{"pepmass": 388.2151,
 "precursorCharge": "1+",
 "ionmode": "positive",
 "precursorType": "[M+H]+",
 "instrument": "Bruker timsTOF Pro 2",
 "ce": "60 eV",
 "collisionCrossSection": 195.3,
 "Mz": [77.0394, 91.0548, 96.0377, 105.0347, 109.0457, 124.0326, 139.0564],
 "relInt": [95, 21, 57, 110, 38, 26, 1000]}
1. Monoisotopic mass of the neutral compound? 387.2071
2. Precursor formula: C20H27FN5O2+
3. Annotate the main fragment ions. 139.0564 C8H8FO+, 109.0457 C7H6F+, 96.0377 C6H5F+
4. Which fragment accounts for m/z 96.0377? C6H5F+
5. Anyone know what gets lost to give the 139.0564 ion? C12H19N5O
6. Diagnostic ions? 109.0457 = fluorobenzyl; 91.0548 = benzyl/tropylium
7. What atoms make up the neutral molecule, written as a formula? C20H26FN5O2
8. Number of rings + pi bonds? 10
9. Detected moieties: amide; methoxy; secondary amine; benzene ring; pyrrolidine; pyrimidine; aryl fluoride
10. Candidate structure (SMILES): CNC(=O)c1nc(C)c(C)c(N2CCC(NCc3ccc(OC)c(F)c3)C2)n1
